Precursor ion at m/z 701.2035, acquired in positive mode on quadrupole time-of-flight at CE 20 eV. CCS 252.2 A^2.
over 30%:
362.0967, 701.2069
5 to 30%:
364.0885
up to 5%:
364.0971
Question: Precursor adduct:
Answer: [2M+Na]+
Question: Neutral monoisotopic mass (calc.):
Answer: 339.1075
Question: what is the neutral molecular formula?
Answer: C15H21N3O2S2
Question: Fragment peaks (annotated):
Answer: 362.0967 C15H21N3NaO2S2+
